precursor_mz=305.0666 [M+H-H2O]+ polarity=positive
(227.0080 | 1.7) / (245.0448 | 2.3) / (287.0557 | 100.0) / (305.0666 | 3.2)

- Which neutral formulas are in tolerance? C16H10N4O4 (-1.0 ppm), C15H18Cl2F2O (-1.2 ppm), C16H16ClFN2S (-2.4 ppm), C15H14O8 (+3.2 ppm), C10H16Cl2N6O2 (-4.0 ppm); 43 CHNOPSFCl formulas within 5 ppm
- Determine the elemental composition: C15H14O8
- Which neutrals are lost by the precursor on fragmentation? H2O (water) to 287.0557
- Based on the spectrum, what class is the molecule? Organoheterocyclic compounds > Benzopyrans > 1-benzopyrans
- Structure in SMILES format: Oc1c(O)cc2oc3c(c(=O)c2c1C(=O)OC)COC(C)(O)C3
- Instrument: Orbitrap ID-X
- Energy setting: NCE 20%
